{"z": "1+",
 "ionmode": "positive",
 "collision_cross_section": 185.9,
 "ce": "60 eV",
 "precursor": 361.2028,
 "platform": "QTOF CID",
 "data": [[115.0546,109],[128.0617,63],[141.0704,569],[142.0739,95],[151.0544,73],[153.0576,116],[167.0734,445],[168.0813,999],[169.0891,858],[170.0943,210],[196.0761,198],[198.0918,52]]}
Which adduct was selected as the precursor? [M+H]+
Best-fit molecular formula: C22H24N4O
Canonical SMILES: Cc1nc(-c2ccccc2)ccc1C(=O)N1CCCC1c1c(C)n[nH]c1C
Compound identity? 3-[2-(3,5-dimethyl-1H-pyrazol-4-yl)pyrrolidine-1-carbonyl]-2-methyl-6-phenylpyridine
